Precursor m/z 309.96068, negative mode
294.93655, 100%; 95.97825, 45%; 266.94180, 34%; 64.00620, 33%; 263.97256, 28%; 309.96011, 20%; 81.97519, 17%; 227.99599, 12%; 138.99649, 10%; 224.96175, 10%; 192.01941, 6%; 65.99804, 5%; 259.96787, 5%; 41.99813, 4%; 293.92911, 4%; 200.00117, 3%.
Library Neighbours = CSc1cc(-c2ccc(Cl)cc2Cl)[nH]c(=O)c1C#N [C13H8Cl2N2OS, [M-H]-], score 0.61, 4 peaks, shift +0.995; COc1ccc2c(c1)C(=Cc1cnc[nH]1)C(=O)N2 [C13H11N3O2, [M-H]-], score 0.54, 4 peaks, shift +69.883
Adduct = [M-H]-
Formula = C12H7Cl2N3OS
Fragments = 294.93655 C11H3Cl2N3OS-, 263.97256 C11H4Cl2N3O-, 227.99599 C11H3ClN3O-
Neutral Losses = CH3 (a methyl radical) to 294.93655
Diagnostic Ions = 41.99813 = cyanate
Smiles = CSc1nc(-c2ccc(Cl)cc2Cl)[nH]c(=O)c1C#N
Name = 2-(2,4-dichlorophenyl)-4-hydroxy-6-(methylsulfanyl)-5-pyrimidinecarbonitrile
Instrument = Orbitrap ID-X
Collision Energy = NCE 45%
